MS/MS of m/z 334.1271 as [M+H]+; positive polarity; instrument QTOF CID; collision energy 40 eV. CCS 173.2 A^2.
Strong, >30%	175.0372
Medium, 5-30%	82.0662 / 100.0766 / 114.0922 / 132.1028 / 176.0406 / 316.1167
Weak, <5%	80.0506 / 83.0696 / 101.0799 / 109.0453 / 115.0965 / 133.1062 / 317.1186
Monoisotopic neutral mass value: 333.1188
Formula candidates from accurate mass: C12H26Cl2FN3S (-3.1 ppm), C15H18F3NO4 (+3.1 ppm), C10H19N7O4S (-6.3 ppm), C15H22Cl2FN3 (+7.0 ppm), C11H25Cl2N3O4 (-7.2 ppm); 62 CHNOPSFCl formulas within 10 ppm
Based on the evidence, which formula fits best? C15H18F3NO4
Which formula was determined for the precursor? C15H19F3NO4+
Major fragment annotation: 316.1167 C15H17F3NO3+; 175.0372 C8H6F3O+; 132.1028 C6H14NO2+; 114.0922 C6H12NO+; 100.0766 C5H10NO+; 82.0662 C5H8N+
SMILES: COC1CC(CO)N(C(=O)Cc2ccc(OC(F)(F)F)cc2)C1
